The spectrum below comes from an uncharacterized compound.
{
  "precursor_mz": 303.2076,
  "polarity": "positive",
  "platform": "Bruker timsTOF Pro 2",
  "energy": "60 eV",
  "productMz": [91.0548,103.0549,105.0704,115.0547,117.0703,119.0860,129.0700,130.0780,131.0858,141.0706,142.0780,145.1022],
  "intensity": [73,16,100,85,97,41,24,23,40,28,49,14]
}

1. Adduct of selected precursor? [M+H]+
2. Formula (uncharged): C18H26N2O2
3. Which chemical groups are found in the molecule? amide, primary amine, benzene ring
4. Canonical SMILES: Cc1ccccc1C1(C(=O)NCC2CC(N)C2)CCOCC1
5. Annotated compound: N-[(3-aminocyclobutyl)methyl]-4-(2-methylphenyl)oxane-4-carboxamide
